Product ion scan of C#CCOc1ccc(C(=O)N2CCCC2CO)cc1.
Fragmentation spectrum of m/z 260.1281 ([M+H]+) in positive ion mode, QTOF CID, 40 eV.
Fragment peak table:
#	Peak m/z	norm. int.
1	131.050	100
2	121.029	97
3	103.055	91
4	159.045	64
5	77.039	44
6	102.047	9
7	93.034	8
8	91.055	5
9	120.021	4
10	203.095	4
11	105.034	4
12	84.081	3
13	92.026	3
14	175.100	3
